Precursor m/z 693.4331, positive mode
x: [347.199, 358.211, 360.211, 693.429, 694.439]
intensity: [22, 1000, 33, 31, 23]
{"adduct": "[2M+Na]+", "formula": "C18H29N3O3", "fragments": "358.211 C18H29N3NaO3+", "instrument": "Bruker timsTOF Pro 2", "collision_energy": "20 eV", "ccs": "261.4"}
